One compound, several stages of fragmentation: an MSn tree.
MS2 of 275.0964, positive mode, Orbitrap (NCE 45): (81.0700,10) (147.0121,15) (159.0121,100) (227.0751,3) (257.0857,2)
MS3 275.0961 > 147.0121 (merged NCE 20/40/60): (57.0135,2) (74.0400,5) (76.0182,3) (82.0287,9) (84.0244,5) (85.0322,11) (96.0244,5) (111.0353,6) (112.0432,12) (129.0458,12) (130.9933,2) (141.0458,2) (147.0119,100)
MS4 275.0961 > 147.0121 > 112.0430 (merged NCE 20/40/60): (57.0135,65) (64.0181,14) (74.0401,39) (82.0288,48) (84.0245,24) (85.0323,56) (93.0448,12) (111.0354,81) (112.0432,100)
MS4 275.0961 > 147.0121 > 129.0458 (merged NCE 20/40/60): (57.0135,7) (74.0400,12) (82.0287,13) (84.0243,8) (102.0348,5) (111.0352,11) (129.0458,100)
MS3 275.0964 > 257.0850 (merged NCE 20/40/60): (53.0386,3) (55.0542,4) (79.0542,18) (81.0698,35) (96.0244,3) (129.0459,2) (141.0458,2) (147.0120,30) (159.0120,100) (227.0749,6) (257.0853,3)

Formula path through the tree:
C12H17ClFN2O2+ -(C7H12O2)-> C5H5ClFN2+ -(Cl)-> C5H5FN2+
C12H17ClFN2O2+ -(H2O)-> C12H15ClFN2O+
Precursor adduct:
[M+H]+
Formula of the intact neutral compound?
C12H16ClFN2O2
Can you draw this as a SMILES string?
OC1(CCNc2c(F)cncc2Cl)CCOCC1
